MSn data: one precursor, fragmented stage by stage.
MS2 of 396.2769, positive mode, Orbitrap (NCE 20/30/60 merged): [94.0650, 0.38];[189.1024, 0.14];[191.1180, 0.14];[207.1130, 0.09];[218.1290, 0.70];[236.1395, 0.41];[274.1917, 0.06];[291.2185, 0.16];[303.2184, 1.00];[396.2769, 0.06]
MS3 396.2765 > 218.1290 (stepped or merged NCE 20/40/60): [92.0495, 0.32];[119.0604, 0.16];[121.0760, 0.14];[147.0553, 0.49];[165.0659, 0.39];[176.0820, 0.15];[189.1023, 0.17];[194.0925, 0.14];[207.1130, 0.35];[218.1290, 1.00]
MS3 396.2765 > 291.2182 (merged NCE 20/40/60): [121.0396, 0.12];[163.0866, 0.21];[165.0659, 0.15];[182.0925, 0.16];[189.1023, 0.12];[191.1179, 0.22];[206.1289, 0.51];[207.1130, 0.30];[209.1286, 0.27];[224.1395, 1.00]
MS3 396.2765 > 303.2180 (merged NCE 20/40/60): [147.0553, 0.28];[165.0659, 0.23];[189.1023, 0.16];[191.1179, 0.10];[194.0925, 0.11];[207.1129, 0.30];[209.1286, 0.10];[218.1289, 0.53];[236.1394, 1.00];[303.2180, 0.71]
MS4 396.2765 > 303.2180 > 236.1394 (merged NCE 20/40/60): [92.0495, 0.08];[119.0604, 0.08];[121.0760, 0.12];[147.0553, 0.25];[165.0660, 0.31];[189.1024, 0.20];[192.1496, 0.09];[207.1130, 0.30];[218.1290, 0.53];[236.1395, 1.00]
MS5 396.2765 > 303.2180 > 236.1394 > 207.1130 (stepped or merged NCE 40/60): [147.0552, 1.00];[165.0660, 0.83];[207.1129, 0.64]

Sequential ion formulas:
C23H34N5O+ -(C11H18N2)-> C12H16N3O+
C23H34N5O+ -(C7H7N)-> C16H27N4O+
C23H34N5O+ -(C6H7N)-> C17H27N4O+
Q: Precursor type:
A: [M+H]+
Q: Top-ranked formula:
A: C23H33N5O
Q: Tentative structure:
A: CCCn1nc(C(=O)N2CCCCC2)c2c1CCC(NCCc1ccncc1)C2
